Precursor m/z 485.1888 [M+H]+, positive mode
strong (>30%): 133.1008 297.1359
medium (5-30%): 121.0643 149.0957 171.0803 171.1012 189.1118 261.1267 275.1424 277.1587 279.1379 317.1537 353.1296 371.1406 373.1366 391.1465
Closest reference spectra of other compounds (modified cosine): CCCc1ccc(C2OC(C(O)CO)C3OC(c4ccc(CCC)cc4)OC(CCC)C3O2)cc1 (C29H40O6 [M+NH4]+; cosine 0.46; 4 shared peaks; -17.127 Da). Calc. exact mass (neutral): 484.1828. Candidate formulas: C20H34ClFN2O6S (+1.1 ppm), C16H33ClN8O3S2 (+2.0 ppm), C25H31ClF2O5 (-2.7 ppm), C18H37Cl2F2N2O4P (-4.3 ppm); 163 CHNOPSFCl formulas within 5 ppm. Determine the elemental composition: C25H31ClF2O5. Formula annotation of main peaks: 391.1465 C22H25ClFO3+, 371.1406 C22H24ClO3+, 171.1012 C9H15O3+, 133.1008 C10H13+, 121.0643 C8H9O+. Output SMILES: CCC(=O)OC1(C(=O)CCl)C(C)CC2C3CC(F)C4=CC(=O)C=CC4(C)C3(F)C(O)CC21C. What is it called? Halobetasol propionate. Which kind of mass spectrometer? Orbitrap ID-X. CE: 15% (normalized).
